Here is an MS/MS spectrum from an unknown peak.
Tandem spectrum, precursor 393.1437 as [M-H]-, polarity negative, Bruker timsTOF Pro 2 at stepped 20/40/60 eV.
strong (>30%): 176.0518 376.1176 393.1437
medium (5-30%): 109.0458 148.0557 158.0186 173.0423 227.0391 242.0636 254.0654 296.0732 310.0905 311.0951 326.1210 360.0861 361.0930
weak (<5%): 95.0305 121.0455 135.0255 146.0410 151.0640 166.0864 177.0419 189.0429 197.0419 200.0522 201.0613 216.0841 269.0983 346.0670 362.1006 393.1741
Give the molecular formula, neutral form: C20H21F3N2O3. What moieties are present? methoxy; urea; benzene ring; aryl fluoride. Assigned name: 1-{[4-(difluoromethoxy)-3-methoxyphenyl]methyl}-3-[(1R,2S)-2-(4-fluorophenyl)cyclopropyl]-1-methylurea. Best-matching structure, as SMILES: C1C(NC(=O)N(C)Cc2ccc(OC(F)F)c(OC)c2)C1c1ccc(F)cc1.
